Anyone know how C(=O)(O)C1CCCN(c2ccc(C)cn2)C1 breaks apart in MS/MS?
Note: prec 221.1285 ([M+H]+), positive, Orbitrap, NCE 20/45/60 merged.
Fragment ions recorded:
strong (>30%): 175.1231 203.1179 221.1285
medium (5-30%): 110.0599 121.0759 133.0759 135.0916 147.0916
weak (<5%): 65.0384 67.0540 92.0493 185.1075
